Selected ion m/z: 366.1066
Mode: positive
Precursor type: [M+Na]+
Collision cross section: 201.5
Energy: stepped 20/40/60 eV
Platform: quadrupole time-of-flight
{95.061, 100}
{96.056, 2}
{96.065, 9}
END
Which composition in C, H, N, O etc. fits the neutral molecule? C17H17N3O5
Translate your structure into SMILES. COc1ccc(OC)c(-c2cc(C(=O)OCc3cnn(C)c3)no2)c1
Which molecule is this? (1-methyl-1H-pyrazol-4-yl)methyl 5-(2,5-dimethoxyphenyl)-1,2-oxazole-3-carboxylate
